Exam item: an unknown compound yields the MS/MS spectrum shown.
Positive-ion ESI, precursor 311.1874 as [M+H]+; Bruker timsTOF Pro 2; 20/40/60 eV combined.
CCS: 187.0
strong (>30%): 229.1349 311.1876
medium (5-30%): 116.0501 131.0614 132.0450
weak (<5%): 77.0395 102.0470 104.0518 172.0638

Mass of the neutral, [M+H]+ basis: 311.1874 - 1.0073 = 310.1801 Da
A 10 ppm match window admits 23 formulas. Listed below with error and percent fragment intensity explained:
C10H24ClFN8 +1.5 ppm, 85%
C18H22N4O +2.5 ppm, 98%
C8H20F2N10O +3.7 ppm, 69%
C10H26N6O3S +4.6 ppm, 66%
C13H22F4N4 +6.7 ppm, 69%
Final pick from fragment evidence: C18H22N4O, at +2.5 ppm, RDBE 10.
Proposed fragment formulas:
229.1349 C14H17N2O+, loss of C4H6N2
131.0614 C8H7N2+, loss of C10H16N2O
77.0395 C6H5+, loss of C12H18N4O; phenyl
Observed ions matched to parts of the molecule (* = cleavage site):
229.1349 *Cc1cccc(-c2noc(CC(C)CC)n2)c1
77.0395 *c1cccc(*)c1
Everything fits n1oc(CC(C)CC)nc1-c1cccc(Cn2ccnc2C)c1, a C18H22N4O molecule.
